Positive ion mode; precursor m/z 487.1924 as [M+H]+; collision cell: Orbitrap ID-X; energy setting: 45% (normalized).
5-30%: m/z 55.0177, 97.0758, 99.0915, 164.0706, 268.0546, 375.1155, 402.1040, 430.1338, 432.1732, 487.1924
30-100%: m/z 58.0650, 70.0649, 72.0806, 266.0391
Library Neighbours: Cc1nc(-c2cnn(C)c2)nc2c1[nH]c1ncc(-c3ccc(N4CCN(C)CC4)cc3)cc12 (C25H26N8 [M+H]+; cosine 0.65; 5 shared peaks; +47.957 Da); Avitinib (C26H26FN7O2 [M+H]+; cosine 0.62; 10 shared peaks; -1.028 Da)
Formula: C26H26N6O2S
Fragments: 430.1338 C23H20N5O2S+; 266.0391 C14H8N3OS+; 72.0806 C4H10N+; 70.0649 C4H8N+; 58.0650 C3H8N+
Class: Diazinanes / Piperazines
Smiles: C(=O)(C=C)Nc1cccc(Oc2nc(Nc3ccc(N4CCN(C)CC4)cc3)nc3ccsc23)c1
Name: Olmutinib
